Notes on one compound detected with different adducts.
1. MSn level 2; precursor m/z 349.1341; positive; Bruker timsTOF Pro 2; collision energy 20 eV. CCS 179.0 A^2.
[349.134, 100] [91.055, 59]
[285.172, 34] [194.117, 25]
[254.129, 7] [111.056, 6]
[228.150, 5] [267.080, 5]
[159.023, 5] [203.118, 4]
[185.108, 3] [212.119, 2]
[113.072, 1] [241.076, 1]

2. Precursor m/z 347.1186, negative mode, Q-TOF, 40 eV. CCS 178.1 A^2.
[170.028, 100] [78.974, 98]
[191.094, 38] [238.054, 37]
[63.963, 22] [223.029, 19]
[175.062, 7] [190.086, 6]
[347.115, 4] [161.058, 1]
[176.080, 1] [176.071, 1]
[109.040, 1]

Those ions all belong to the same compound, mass 348.1268 from 349.1341 as [M+H]+; 348.1259 from 347.1186 as [M-H]-.
1. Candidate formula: C16H20N4O3S
2. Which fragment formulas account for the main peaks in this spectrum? from the [M+H]+ precursor, 267.080 C12H15N2O3S+; 111.056 C5H7N2O+; 91.055 C7H7+
3. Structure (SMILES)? CN1C(=O)CC(NS(=O)(=O)Cc2ccccc2)C1c1ccnn1C
